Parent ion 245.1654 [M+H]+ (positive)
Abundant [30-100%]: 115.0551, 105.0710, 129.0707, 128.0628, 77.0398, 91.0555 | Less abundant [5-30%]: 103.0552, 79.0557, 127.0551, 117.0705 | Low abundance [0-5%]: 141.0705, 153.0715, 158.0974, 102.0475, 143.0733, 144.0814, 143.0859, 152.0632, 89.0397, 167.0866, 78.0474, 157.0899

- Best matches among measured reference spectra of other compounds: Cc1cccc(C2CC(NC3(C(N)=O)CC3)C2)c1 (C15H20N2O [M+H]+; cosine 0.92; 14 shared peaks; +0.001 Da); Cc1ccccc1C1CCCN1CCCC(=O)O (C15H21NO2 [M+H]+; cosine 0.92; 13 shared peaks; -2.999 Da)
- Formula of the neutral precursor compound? C15H20N2O
- Interpreted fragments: 129.0707 C10H9+; 128.0628 C10H8+; 115.0551 C9H7+; 105.0710 C8H9+; 103.0552 C8H7+; 91.0555 C7H7+; 79.0557 C6H7+; 77.0398 C6H5+
- For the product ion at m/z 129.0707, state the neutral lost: C5H12N2O
- Identify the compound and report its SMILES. Cc1ccc(C2CC(NC3(C(N)=O)CC3)C2)cc1
- Which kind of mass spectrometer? Bruker timsTOF Pro 2
- CE: 60 eV
- Collision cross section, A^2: 162.6
